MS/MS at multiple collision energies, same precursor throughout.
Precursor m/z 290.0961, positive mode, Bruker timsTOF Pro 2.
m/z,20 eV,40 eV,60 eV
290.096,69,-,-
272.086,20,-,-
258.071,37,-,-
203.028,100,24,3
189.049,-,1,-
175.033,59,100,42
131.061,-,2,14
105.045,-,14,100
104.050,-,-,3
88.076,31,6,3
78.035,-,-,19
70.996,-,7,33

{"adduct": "[M+H-CH3OH]+", "formula": "C15H19N3O3S", "smiles": "COC(OC)C(C)NC(=O)Cc1csc(-c2ccccn2)n1"}
